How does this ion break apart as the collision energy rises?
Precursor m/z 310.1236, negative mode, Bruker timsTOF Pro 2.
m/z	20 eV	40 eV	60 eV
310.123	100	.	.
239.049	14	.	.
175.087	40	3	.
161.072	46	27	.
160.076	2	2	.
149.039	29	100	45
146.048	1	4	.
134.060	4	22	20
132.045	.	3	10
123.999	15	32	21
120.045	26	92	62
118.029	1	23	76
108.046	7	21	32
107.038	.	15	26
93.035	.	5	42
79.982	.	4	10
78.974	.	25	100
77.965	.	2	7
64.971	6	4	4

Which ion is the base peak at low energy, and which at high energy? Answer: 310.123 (C14H20N3O3S-) and 78.974 (HNO2S-), respectively.
Adduct	[M-H]-
Fragments	239.049 C10H11N2O3S-; 175.087 C10H11N2O-; 161.072 C9H9N2O-; 149.039 C4H9N2O2S-; 134.060 C8H8NO-; 123.999 C4H2N3S-; 120.045 C7H6NO-; 118.029 C7H4NO-
Formula	C14H21N3O3S
Smiles	O=S(=O)(N1CCCC1)N1CCN(c2ccccc2O)CC1
Name	2-[4-(pyrrolidine-1-sulfonyl)piperazin-1-yl]phenol
